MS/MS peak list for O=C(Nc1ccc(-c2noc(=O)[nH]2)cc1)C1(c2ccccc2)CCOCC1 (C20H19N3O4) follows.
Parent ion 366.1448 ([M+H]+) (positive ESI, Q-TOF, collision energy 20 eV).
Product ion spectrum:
- 91.055=5
- 105.071=2
- 117.071=5
- 131.086=6
- 133.065=2
- 143.086=11
- 161.097=100
- 178.062=17
- 366.146=4
CCS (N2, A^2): 193.6
